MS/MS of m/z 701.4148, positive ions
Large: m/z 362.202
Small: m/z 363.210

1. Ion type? [2M+Na]+
2. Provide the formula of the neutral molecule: C18H27F2N3O
3. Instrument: Bruker timsTOF Pro 2
4. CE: 20 eV
5. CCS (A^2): 250.5
